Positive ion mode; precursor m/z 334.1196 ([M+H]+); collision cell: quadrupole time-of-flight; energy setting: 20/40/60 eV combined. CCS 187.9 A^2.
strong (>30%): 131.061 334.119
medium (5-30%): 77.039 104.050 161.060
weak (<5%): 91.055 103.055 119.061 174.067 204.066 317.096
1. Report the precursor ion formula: C19H16N3O3+
2. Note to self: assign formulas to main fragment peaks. 161.060 C10H9O2+, 131.061 C8H7N2+, 77.039 C6H5+
3. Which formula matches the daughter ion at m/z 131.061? C8H7N2+
4. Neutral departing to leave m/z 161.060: C9H7N3O
5. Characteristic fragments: 77.039 = phenyl
6. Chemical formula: C19H15N3O3
7. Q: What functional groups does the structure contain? amide; benzene ring; imidazole
8. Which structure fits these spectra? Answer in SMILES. Cc1ccc2oc(C(=O)NCc3nc4ccccc4[nH]3)cc(=O)c2c1
